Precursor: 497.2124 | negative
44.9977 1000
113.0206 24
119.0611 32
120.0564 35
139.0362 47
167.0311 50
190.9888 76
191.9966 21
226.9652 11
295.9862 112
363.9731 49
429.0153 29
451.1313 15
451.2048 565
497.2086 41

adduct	[M+HCOO]-
neutral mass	452.2136
candidate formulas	C24H26F2N6O (+1.3 ppm), C19H36ClF3O6 (-2.3 ppm), C14H34ClFN6O7 (-4.3 ppm); 86 CHNOPSFCl formulas within 5 ppm
formula	C24H26F2N6O
fragments	451.2048 C24H25F2N6O-; 167.0311 C9H5F2O-; 139.0362 C8H5F2-; 120.0564 C6H6N3-; 119.0611 C7H7N2-
groups	amide, benzene ring, pyridine, piperazine, aryl fluoride
smiles	CC(NC(=O)CCc1ccc(F)c(F)c1)c1cncc(N2CCN(c3ccccn3)CC2)n1
instrument	Orbitrap ID-X, MSn scans merged into one pseudo-MS2
collision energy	merged NCE 15/20/40/60
